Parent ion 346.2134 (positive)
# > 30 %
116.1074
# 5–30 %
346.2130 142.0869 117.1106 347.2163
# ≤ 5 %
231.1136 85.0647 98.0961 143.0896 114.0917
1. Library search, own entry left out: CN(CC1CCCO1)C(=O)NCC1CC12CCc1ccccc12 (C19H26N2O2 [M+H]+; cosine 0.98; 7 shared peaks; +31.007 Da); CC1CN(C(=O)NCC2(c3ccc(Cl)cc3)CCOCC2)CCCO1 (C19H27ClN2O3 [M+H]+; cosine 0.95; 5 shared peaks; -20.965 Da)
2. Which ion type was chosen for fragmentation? [M+H]+
3. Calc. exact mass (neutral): 345.2052
4. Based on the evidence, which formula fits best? C19H27N3O3
5. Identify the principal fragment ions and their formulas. 231.1136 C13H15N2O2+; 142.0869 C7H12NO2+; 116.1074 C6H14NO+; 85.0647 C5H9O+
6. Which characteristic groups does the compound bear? amide, urea, benzene ring, pyrrolidine
7. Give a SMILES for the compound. C(C1CCCO1)N(C)C(=O)NCc1cccc(C(=O)N2CCCC2)c1
8. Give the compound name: 3-methyl-3-[(oxolan-2-yl)methyl]-1-{[3-(pyrrolidine-1-carbonyl)phenyl]methyl}urea
9. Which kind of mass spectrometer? Bruker timsTOF Pro 2
10. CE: 20 eV
11. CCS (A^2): 181.2
